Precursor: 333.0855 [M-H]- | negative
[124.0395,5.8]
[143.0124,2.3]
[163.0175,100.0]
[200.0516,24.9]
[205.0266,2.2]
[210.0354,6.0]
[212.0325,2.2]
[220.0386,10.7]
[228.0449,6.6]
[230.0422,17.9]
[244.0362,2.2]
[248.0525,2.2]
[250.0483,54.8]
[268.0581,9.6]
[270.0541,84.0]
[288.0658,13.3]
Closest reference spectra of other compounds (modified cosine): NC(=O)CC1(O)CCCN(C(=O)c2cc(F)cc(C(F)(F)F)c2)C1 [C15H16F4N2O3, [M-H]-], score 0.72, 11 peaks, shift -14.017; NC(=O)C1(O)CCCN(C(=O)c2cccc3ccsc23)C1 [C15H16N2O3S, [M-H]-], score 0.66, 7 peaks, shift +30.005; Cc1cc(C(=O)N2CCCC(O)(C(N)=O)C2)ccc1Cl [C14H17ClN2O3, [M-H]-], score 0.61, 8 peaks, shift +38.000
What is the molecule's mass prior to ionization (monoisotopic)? 334.0941
Formula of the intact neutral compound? C14H14F4N2O3
Determine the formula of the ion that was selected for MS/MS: C14H13F4N2O3-
What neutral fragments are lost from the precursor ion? CH3NO (formamide (or NH3 + CO)) to 288.0658
Can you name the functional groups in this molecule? amide, alcohol, benzene ring, piperidine, trifluoromethyl, aryl fluoride
So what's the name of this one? 1-[3-fluoro-5-(trifluoromethyl)benzoyl]-3-hydroxypiperidine-3-carboxamide
2D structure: NC(=O)C1(O)CCCN(C(=O)c2cc(F)cc(C(F)(F)F)c2)C1
MS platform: Bruker timsTOF Pro 2
Collision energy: 40 eV
Collision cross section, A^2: 168.6
